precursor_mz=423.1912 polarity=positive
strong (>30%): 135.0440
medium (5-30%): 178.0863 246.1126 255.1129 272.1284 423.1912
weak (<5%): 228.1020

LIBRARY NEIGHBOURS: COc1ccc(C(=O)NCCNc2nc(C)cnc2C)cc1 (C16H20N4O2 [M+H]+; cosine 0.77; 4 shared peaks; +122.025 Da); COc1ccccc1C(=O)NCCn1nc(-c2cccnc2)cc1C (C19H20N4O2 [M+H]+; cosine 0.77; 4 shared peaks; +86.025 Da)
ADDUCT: [M+H]+
CANDIDATE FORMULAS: C24H26N2O5 (-0.6 ppm), C17H31F4O5P (-1.4 ppm), C25H30N2S2 (-2.6 ppm), C23H29F2O3P (+4.0 ppm); 74 CHNOPSFCl formulas within 5 ppm
FORMULA: C24H26N2O5
FRAGMENTS: 272.1284 C16H18NO3+; 255.1129 C15H15N2O2+; 246.1126 C14H16NO3+; 228.1020 C14H14NO2+; 178.0863 C10H12NO2+; 135.0440 C8H7O2+
SMILES: COc1ccc(C(=O)N2CCn3cccc3C2c2cc(OC)c(OC)c(OC)c2)cc1
INSTRUMENT: Orbitrap ID-X
COLLISION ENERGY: 20% (normalized)
